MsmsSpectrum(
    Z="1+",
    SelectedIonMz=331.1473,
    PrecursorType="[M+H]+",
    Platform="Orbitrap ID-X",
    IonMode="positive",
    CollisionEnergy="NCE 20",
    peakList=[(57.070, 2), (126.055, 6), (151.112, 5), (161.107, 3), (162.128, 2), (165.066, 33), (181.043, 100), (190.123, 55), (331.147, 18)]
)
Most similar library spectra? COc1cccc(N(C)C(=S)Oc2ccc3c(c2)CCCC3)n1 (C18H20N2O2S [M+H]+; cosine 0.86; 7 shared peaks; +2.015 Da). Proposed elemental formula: C18H22N2O2S. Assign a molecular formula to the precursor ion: C18H23N2O2S+. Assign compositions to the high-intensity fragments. 181.043 C8H9N2OS+, 151.112 C10H15O+. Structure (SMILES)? COc1cccc(N(C)C(=S)Oc2cccc(C(C)(C)C)c2)n1. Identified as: Pyributicarb.
